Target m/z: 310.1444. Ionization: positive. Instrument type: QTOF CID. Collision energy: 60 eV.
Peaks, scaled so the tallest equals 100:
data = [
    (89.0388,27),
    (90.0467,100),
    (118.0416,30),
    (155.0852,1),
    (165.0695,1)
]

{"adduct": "[M+H-NH3]+", "fragments": "118.0416 C8H6O+; 90.0467 C7H6+; 89.0388 C7H5+", "formula": "C19H22N2O3", "groups": "amide, benzene ring", "smiles": "CC(C)(CNC(=O)c1ccc(COc2ccccc2)cc1)C(N)=O", "name": "2,2-dimethyl-3-{[4-(phenoxymethyl)phenyl]formamido}propanamide"}
